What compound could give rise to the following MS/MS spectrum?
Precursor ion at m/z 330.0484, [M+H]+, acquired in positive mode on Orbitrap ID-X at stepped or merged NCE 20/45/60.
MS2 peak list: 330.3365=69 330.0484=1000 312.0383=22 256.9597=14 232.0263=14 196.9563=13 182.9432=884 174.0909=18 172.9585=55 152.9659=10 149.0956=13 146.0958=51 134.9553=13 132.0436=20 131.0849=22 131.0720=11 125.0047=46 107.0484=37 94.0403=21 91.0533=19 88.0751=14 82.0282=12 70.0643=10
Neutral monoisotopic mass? 329.0415
Proposed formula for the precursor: C17H17BrNO+
Label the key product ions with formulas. 182.9432 C7H4BrO+, 146.0958 C10H12N+, 107.0484 C7H7O+
Which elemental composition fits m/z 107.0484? C7H7O+
Assign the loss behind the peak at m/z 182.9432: C10H13N
Formula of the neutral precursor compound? C17H16BrNO
What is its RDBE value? 10
List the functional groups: amide, benzene ring, aryl bromide
Annotation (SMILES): C1CCCc2cccc(NC(=O)c3ccc(Br)cc3)c21
